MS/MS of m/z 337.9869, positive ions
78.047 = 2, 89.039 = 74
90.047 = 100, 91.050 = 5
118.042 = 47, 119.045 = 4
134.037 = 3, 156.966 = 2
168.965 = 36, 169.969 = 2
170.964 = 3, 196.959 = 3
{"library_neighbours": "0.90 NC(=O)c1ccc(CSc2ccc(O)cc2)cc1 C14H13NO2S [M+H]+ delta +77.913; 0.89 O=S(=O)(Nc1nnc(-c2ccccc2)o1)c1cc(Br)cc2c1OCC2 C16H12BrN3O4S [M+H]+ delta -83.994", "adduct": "[M+H]+", "neutral_mass": "336.9784", "formula": "C11H13BrFNO3S", "fragments": "168.965 C7H6Br+, 118.042 C8H6O+", "smiles": "O=S(=O)(NCCCF)c1cc(Br)cc2c1OCC2", "name": "5-bromo-N-(3-fluoropropyl)-2,3-dihydro-1-benzofuran-7-sulfonamide", "instrument": "Bruker timsTOF Pro 2", "collision_energy": "60 eV"}
